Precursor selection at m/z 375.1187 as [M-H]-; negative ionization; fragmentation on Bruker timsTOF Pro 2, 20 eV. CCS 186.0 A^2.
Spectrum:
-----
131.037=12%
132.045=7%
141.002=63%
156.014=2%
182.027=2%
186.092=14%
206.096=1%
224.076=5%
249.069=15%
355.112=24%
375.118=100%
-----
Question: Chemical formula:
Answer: C19H21FN2O3S
Question: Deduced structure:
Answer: c1cccc(S(=O)(=O)N2CCCC(C(=O)NCc3ccccc3F)C2)c1
